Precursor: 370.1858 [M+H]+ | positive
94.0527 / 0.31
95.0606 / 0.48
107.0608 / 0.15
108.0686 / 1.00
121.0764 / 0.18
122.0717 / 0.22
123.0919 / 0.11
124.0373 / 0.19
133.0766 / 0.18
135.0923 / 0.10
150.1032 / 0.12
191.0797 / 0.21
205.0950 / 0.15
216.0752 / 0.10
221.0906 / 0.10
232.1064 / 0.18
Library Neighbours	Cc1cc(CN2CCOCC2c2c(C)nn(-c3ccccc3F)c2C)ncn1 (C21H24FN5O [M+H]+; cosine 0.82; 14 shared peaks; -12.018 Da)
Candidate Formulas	C14H24ClN9O (-1.9 ppm), C17H22F3N5O (+2.4 ppm), C12H25F2N7O2S (+7.2 ppm); 49 CHNOPSFCl formulas within 10 ppm
Formula	C17H22F3N5O
Fragments	191.0797 C8H10F3N2+, 122.0717 C6H8N3+, 95.0606 C5H7N2+
Smiles	Cc1ccnc(CN2CCOCC2c2c(C)nn(CC(F)(F)F)c2C)n1
Instrument	Bruker timsTOF Pro 2
Collision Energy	60 eV
Ccs	177.7
